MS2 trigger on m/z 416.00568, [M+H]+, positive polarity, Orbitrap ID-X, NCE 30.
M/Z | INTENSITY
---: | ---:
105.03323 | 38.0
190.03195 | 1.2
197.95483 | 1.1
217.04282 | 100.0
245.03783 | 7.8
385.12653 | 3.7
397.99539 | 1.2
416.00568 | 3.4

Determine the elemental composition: C18H14BrN3O2S. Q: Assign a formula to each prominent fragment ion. 245.03783 C12H9N2O2S+, 217.04282 C11H9N2OS+, 105.03323 C7H5O+. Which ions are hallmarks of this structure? 105.03323 = benzoyl. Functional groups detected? amide; benzene ring; thiazole; aryl bromide. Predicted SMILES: O=C(Cc1csc(NC(=O)c2ccccc2)n1)Nc1cccc(Br)c1.
